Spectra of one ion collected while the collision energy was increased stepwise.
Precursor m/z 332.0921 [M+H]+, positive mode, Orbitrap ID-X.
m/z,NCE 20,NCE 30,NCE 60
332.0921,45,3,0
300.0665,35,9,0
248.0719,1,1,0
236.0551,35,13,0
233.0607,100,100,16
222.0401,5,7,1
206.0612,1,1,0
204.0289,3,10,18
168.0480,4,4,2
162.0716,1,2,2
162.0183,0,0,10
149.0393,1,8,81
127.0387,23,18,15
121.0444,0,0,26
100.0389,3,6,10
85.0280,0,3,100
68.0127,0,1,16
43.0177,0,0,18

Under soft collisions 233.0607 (C13H10FO3+) leads; under hard collisions 85.0280 (C4H5O2+) leads.
{"fragments": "300.0665 C16H11FNO4+; 236.0551 C11H10NO5+; 233.0607 C13H10FO3+; 204.0289 C10H6NO4+; 149.0393 C9H6FO+; 127.0387 C6H7O3+; 85.0280 C4H5O2+; 68.0127 C3H2NO+", "formula": "C17H14FNO5", "smiles": "O=C(OC)C1=C(N)Oc2cc(C)oc(=O)c2C1c1ccccc1F"}
